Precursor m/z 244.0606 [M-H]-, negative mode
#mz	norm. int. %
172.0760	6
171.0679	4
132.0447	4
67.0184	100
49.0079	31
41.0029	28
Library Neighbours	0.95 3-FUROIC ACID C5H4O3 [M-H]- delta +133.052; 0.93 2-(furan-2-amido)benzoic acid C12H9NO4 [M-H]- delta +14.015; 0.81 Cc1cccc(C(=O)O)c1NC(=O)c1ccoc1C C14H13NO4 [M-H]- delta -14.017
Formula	C13H11NO4
Precursor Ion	C13H10NO4-
Fragments	172.0760 C11H10NO-, 171.0679 C11H9NO-, 132.0447 C8H6NO-, 67.0184 C4H3O-, 49.0079 C4H-
Smiles	Cc1cccc(C(=O)O)c1NC(=O)c1ccco1
Name	2-(furan-2-amido)-3-methylbenzoic acid
Instrument	Orbitrap ID-X
Collision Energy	NCE 60
